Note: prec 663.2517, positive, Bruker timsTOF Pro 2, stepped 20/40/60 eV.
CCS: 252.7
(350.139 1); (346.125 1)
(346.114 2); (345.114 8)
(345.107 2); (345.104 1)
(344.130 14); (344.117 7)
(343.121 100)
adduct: [2M+Na]+
formula: C15H20N4O2S
precursor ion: C30H40N8NaO4S2+
